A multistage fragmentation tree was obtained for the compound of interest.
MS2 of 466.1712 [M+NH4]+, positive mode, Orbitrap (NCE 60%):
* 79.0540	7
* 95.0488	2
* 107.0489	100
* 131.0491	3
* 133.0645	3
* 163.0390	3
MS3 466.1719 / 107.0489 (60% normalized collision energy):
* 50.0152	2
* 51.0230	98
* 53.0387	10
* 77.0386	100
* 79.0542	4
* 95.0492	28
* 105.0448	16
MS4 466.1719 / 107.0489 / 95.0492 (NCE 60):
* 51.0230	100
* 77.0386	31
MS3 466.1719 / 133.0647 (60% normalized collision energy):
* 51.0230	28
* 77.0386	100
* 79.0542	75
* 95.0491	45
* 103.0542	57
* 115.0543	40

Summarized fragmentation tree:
C22H28NO10+, minus C15H21NO9 gives C7H7O+, minus C gives C6H7O+
C22H28NO10+, minus C13H19NO9 gives C9H9O+
Elemental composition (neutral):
C22H24O10
Classification:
Organooxygen compounds / Carbohydrates and carbohydrate conjugates
Compound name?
populoside
Deduced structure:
O=C(C=Cc1ccc(O)c(O)c1)OCc1ccccc1OC1OC(CO)C(O)C(O)C1O
